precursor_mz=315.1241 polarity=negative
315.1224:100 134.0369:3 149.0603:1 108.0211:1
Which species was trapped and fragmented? [M-H]-. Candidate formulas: C9H22FN4O5P (+0.6 ppm), C14H16F4N4 (+0.8 ppm), C18H20O5 (+1.0 ppm), C15H21FO6 (-2.7 ppm), C13H21ClF4N2 (-4.9 ppm); 24 CHNOPSFCl formulas within 5 ppm. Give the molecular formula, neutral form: C18H20O5. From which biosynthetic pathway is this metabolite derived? Shikimates and Phenylpropanoids; Flavonoids. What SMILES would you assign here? COc1cc(OC)cc(OC)c1CCC(=O)c1ccc(O)cc1. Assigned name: Loureirin B. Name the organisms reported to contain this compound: Garcinia dulcis. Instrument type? Orbitrap ID-X. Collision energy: NCE 20.
